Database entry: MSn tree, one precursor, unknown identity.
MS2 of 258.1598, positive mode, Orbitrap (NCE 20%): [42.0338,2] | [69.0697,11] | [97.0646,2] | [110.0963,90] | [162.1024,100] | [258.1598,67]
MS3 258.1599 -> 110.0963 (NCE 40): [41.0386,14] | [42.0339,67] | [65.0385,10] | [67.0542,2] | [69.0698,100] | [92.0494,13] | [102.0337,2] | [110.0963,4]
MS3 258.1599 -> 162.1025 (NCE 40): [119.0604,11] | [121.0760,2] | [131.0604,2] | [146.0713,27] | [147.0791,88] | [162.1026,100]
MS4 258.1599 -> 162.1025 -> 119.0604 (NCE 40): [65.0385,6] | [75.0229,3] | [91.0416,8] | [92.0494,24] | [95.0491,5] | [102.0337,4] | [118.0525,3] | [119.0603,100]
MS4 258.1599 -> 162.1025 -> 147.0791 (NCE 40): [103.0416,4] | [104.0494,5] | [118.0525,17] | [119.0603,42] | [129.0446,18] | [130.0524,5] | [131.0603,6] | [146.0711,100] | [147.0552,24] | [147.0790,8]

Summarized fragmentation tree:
C15H20N3O+ -(C8H8N2O)-> C7H12N+
C15H20N3O+ -(C6H8O)-> C9H12N3+ -(C2H5N)-> C7H7N2+
C15H20N3O+ -(C6H8O)-> C9H12N3+ -(CH3)-> C8H9N3+
adduct	[M+H]+
formula	C15H19N3O
smiles	c1cccc2c1nc(N(C)C(=O)C1CCCC1)n2C
